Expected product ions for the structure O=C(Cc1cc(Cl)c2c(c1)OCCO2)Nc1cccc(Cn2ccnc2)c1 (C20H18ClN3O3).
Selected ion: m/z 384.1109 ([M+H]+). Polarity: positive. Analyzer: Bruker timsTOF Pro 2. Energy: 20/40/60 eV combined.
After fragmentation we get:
above 30% of base peak | 384.111 [C20H19ClN3O3+], 252.102 [C16H14NO2+]
5-30% | 146.061 [C9H8NO+], 183.021 [C9H8ClO2+], 316.074 [C17H15ClNO3+], 280.097 [C17H14NO3+], 91.054 [C7H7+], 238.094, 224.080, 236.081, 202.042, 288.079 [C16H15ClNO2+], 208.076 [C14H10NO+]
CCS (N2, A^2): 198.8
